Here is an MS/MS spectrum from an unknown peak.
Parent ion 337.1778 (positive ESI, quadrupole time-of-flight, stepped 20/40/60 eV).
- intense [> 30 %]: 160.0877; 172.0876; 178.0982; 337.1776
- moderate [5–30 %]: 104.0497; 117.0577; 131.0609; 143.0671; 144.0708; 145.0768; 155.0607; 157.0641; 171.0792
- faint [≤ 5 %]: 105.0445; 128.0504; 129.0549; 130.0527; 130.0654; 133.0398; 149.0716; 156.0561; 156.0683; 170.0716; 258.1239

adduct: [M+H]+
neutral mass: 336.1699
precursor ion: C18H21N6O+
fragments: 178.0982 C9H12N3O+; 172.0876 C10H10N3+; 160.0877 C9H10N3+; 156.0683 C10H8N2+; 156.0561 C9H6N3+; 155.0607 C10H7N2+; 131.0609 C8H7N2+; 105.0445 C6H5N2+
formula: C18H20N6O
rdbe: 12
groups: amide; aniline nitrogen; pyridine; pyrazole
smiles: CN(C)C(=O)c1ccnc(NCc2cn(C)nc2-c2ccncc2)c1
